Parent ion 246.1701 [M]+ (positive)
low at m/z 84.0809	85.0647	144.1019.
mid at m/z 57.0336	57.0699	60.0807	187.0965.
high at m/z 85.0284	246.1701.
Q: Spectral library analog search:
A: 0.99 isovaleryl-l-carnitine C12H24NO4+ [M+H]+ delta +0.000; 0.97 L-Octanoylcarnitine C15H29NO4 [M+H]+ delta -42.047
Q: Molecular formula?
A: C12H24NO4+
Q: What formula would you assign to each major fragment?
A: 187.0965 C9H15O4+; 85.0284 C4H5O2+; 60.0807 C3H10N+
Q: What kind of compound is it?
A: Lipids and lipid-like molecules > Fatty Acyls > Fatty acid esters
Q: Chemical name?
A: Valerylcarnitine
Q: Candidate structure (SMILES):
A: CCCCC(=O)OC(CC(=O)O)C[N+](C)(C)C
Q: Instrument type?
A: Orbitrap ID-X
Q: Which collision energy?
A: NCE 20/30/60 merged
